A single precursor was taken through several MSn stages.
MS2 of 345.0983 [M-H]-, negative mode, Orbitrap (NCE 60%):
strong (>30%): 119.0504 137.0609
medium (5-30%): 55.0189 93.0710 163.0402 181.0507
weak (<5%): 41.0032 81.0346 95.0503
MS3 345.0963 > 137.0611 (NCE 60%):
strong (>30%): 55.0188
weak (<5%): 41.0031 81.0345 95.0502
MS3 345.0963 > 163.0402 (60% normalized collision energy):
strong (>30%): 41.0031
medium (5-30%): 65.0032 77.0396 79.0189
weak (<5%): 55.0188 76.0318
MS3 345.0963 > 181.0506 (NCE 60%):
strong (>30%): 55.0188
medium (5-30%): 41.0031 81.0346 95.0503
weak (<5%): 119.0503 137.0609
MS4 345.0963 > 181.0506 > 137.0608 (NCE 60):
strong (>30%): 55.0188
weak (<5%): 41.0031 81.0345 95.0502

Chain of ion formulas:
C18H17O7- -(C10H8O5)-> C8H9O2-
C18H17O7- -(C9H10O4)-> C9H7O3-
C18H17O7- -(C9H8O3)-> C9H9O4- -(CO2)-> C8H9O2-
Determine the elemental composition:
C18H18O7
Class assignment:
Phenylpropanoids and polyketides > Depsides and depsidones
SMILES:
Cc1cc(C(=O)Oc2c(C)cc(C(=O)O)c(O)c2C)c(O)c(C)c1O
Molecule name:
4-(2,4-dihydroxy-3,5-dimethylbenzoyl)oxy-2-hydroxy-3,5-dimethylbenzoic acid
